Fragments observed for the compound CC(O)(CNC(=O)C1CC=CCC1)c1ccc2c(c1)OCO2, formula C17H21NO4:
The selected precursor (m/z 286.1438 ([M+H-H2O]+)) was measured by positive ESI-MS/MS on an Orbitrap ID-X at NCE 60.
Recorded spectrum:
BIG PEAKS (over 30%): [81.0695]
MID-SIZE PEAKS (5 to 30%): [56.0492; 79.0538; 103.0539; 120.0805; 131.0488; 148.0754; 178.0862]
SMALL PEAKS (up to 5%): [53.0383; 161.0595; 163.0627]
